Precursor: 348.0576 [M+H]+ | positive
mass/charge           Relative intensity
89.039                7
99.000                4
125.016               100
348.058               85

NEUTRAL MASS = 347.0495
FORMULA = C16H14ClN3O2S
FRAGMENTS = 125.016 C7H6Cl+; 89.039 C7H5+
SMILES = CS(=O)(=O)c1ccc2ncnc(NCc3ccc(Cl)cc3)c2c1
INSTRUMENT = Bruker timsTOF Pro 2
COLLISION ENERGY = 20/40/60 eV combined
CCS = 185.2
